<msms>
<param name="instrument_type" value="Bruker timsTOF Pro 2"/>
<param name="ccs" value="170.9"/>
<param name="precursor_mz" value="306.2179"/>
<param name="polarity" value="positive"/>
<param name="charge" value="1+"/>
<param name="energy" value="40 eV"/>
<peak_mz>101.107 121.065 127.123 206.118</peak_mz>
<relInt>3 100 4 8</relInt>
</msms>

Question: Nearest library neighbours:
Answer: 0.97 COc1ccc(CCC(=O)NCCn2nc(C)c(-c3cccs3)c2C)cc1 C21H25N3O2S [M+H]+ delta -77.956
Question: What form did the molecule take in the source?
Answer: [M+H]+
Question: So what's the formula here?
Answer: C17H27N3O2
Question: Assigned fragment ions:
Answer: 206.118 C12H16NO2+; 127.123 C7H15N2+; 121.065 C8H9O+
Question: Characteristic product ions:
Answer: 121.065 = methoxybenzyl
Question: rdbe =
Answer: 6
Question: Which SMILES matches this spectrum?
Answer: COc1ccc(CCC(=O)NCCN2CCN(C)CC2)cc1
